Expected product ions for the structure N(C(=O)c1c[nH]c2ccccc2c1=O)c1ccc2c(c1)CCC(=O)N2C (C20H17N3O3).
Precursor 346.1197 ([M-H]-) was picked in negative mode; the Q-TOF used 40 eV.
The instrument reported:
ABUNDANT (30-100%): 144.045 [C9H6NO-]; 160.064 [C9H8N2O-]; 346.119 [C20H16N3O3-]
LESS ABUNDANT (5-30%): 175.087 [C10H11N2O-]; 302.094 [C18H12N3O2-]; 303.101
LOW ABUNDANCE (0-5%): 143.038 [C9H5NO-]; 328.109 [C20H14N3O2-]
CCS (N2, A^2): 187.8
